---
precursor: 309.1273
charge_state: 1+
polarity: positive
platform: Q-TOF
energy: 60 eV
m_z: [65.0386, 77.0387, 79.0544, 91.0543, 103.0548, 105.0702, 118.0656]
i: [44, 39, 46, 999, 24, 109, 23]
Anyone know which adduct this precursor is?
[M+H]+
Candidate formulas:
C8H20N8OS2 (-0.4 ppm), C15H20N2O3S (+1.8 ppm), C7H16F4N6O3 (-6.4 ppm), C8H20F3N4O3P (-8.1 ppm); 42 CHNOPSFCl formulas within 10 ppm
What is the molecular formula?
C15H20N2O3S
Q: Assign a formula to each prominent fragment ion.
105.0702 C8H9+, 91.0543 C7H7+, 79.0544 C6H7+, 77.0387 C6H5+, 65.0386 C5H5+
Signature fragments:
91.0543 = benzyl/tropylium; 77.0387 = phenyl
Suggested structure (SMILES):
CNCc1ccc(CNS(=O)(=O)c2cc(C)oc2C)cc1
Proposed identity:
2,5-dimethyl-N-({4-[(methylamino)methyl]phenyl}methyl)furan-3-sulfonamide
